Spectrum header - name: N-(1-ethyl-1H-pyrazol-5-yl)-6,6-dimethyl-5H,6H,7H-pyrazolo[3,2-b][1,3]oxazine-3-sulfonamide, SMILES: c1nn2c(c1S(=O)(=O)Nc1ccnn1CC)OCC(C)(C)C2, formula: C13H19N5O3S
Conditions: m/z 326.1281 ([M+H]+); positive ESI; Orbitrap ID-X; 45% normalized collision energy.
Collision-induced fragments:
42.0339/4
56.0495/4
69.0447/9 [C3H5N2+]
69.0698/11 [C5H9+]
82.0399/7 [C3H4N3+]
83.0477/100 [C3H5N3+]
85.0396/25
96.0807/4
97.0396/16 [C4H5N2O+]
99.0189/4
110.0713/39 [C5H8N3+]
138.0662/12
146.0021/4 [C3H4N3O2S+]
146.9860/16 [C3H3N2O3S+]
151.0866/6 [C8H11N2O+]
152.0944/4 [C8H12N2O+]
153.1023/91 [C8H13N2O+]
158.9860/17 [C4H3N2O3S+]
174.0334/92 [C5H8N3O2S+]
215.0488/32 [C8H11N2O3S+]
